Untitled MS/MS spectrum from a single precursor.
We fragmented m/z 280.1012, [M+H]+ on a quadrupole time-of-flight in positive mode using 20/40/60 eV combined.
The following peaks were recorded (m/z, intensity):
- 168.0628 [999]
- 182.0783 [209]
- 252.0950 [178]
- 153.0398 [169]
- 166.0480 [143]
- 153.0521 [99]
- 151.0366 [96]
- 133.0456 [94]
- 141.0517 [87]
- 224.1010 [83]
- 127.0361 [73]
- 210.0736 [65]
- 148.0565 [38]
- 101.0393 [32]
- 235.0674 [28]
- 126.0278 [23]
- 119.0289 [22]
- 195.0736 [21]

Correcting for [M+H]+, the parent compound comes out at 280.1012 - 1.0073 = 279.0939 Da.
Candidates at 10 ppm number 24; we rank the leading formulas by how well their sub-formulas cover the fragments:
C12H11F2N5O +2.7 ppm, 100%
C9H12F3N5O2 -1.4 ppm, 89%
C7H17N7OS2 +1.2 ppm, 88%
Fragment-based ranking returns C12H11F2N5O; error = +2.7 ppm, RDBE = 9.
Which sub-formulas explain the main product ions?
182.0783 C10H10F2N+, loss of C2H2N4O
168.0628 C9H8F2N+, loss of C3H4N4O
166.0480 C9H6F2N+, loss of C3H6N4O
153.0521 C9H7F2+, loss of C3H5N5O
153.0398 C8H5F2N+, loss of C4H7N4O
151.0366 C9H5F2+, loss of C3H7N5O
141.0517 C8H7F2+, loss of C4H5N5O
Substructure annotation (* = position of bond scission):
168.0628 *N1CCc2c(F)ccc(F)c2C1
166.0480 *N1CCc2c(F)ccc(F)c2C1
153.0521 *CCc1c(F)ccc(F)c1C*
151.0366 *CCc1c(F)ccc(F)c1C*
Spectrum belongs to 1-(5,8-difluoro-1,2,3,4-tetrahydroisoquinolin-2-yl)-2-(1H-1,2,3,4-tetrazol-1-yl)ethan-1-one (C12H11F2N5O); structure given as c1nnnn1CC(=O)N1CCc2c(F)ccc(F)c2C1.
